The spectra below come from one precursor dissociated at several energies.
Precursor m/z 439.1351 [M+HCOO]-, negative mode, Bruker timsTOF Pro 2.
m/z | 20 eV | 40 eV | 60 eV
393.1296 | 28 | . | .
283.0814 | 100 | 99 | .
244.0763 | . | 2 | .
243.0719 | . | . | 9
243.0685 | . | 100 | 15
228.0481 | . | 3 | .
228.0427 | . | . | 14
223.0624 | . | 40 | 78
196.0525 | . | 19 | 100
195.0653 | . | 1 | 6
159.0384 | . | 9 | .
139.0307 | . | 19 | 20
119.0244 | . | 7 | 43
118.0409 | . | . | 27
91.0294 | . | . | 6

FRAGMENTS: 393.1296 C17H16F3N6O2-, 283.0814 C12H10F3N4O-, 243.0685 C12H8FN4O-, 223.0624 C12H7N4O-, 119.0244 C6H3N2O-, 118.0409 C6H4N3-
FORMULA: C17H17F3N6O2
SMILES: N#CCCCNC(=O)N1CCC(c2nc(-c3ccccn3)no2)(C(F)(F)F)C1
